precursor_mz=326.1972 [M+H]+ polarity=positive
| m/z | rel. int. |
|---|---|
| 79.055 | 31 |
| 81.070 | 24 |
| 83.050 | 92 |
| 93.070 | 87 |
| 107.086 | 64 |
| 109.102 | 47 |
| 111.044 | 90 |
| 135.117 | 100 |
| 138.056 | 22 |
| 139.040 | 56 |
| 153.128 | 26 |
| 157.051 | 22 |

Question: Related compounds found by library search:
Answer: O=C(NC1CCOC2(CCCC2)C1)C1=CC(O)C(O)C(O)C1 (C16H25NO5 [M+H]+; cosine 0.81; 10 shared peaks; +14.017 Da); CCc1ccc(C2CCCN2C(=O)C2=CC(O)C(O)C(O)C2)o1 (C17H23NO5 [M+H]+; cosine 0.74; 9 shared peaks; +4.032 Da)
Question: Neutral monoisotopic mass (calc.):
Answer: 325.1889
Question: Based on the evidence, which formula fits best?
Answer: C17H27NO5
Question: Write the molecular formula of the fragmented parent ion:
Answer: C17H28NO5+
Question: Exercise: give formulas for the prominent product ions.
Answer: 135.117 C10H15+, 111.044 C6H7O2+, 107.086 C8H11+, 93.070 C7H9+, 83.050 C5H7O+
Question: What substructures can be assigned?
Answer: amide; alcohol
Question: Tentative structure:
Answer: O=C(NC1CCOC2(CCCCC2)C1)C1=CC(O)C(O)C(O)C1
Question: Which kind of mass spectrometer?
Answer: Bruker timsTOF Pro 2
Question: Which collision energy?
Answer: 40 eV
Question: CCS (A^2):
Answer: 182.0
